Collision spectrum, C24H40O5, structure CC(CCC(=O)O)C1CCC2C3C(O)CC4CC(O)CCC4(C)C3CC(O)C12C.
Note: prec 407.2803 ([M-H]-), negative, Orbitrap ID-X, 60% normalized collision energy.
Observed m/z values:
+++ (30-100%): m/z 69.0341	95.0498	289.2160	325.2523	343.2626	407.2793
++ (5-30%): m/z 233.1908	363.2889
